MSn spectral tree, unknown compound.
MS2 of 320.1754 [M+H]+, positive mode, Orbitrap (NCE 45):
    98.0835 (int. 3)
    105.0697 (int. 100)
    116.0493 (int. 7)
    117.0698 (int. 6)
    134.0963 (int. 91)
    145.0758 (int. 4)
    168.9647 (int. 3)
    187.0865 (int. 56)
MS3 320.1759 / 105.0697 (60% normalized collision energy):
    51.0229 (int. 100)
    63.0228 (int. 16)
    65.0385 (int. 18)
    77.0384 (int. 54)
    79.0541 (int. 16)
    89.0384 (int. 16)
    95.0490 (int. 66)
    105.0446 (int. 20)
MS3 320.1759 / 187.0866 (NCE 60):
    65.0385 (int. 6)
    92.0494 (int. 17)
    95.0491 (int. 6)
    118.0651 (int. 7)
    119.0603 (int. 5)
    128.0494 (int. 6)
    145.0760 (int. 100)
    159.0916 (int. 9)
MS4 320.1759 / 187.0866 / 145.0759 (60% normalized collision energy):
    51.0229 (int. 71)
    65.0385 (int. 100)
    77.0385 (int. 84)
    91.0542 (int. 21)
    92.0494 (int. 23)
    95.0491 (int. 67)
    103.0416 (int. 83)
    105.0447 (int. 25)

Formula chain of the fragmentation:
C20H22N3O+, minus C12H13N3O gives C8H9+
C20H22N3O+, minus C9H11N gives C11H11N2O+, minus C2H2O gives C9H9N2+
So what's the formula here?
C20H21N3O
Canonical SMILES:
Cn1c(C2CC(=O)N(CCc3ccccc3)C2)nc2ccccc21
